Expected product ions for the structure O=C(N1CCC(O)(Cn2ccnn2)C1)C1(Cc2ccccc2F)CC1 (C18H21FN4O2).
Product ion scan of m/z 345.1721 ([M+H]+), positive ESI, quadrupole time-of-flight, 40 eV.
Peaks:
mz = 109.0456 121.0457 128.0624 129.0710 134.0534 135.0608 147.0615 149.0767 177.0719
Relative = 73 8 2 11 8 7 9 100 10
